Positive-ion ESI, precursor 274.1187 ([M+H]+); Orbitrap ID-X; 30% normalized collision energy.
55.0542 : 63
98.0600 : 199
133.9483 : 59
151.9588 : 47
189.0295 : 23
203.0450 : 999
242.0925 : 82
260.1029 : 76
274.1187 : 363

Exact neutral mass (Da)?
273.1113
Formulas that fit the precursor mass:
C14H15N3O3 (+0.3 ppm), C6H17ClFN7O2 (-0.8 ppm), C12H17F2N3S (+1.1 ppm), C7H21ClN5O2P (-2.6 ppm), C10H19F3NO2P (+3.2 ppm); 11 CHNOPSFCl formulas within 5 ppm
Composition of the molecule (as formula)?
C14H15N3O3
Structure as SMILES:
N1(C(=O)c2ccc3[nH]nc(C(=O)OC)c3c2)CCCC1
